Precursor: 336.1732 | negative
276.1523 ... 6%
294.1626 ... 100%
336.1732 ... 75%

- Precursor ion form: [M-H]-
- What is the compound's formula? C17H24FN3O3
- What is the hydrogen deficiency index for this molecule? 7
- Which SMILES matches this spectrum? CC(=O)N1CC(O)CC1C(=O)NCc1ccc(F)c(CN(C)C)c1
- Instrument: Bruker timsTOF Pro 2
- CE: 20 eV
- CCS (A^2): 181.9
